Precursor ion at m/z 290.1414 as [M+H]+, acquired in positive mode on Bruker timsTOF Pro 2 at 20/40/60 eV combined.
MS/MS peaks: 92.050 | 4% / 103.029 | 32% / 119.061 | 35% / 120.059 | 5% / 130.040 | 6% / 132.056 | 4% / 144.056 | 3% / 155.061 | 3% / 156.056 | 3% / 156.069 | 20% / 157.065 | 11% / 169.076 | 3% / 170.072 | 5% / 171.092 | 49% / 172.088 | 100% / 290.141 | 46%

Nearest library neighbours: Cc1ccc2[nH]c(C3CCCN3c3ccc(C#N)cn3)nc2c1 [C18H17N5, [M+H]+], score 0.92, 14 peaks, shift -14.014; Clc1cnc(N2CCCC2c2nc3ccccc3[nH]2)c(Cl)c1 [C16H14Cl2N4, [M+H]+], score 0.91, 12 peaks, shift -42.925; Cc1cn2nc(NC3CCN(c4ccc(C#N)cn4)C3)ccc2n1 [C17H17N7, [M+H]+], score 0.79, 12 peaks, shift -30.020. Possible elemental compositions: C14H24FNS2 (+2.4 ppm), C17H15N5 (+4.8 ppm), C16H19NO4 (+9.4 ppm); 22 CHNOPSFCl formulas within 10 ppm. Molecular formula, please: C17H15N5. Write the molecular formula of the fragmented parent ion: C17H16N5+. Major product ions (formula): 172.088 C10H10N3+; 171.092 C11H11N2+; 119.061 C7H7N2+. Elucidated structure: N#Cc1ccc(N2CCCC2c2nc3ccccc3[nH]2)nc1.
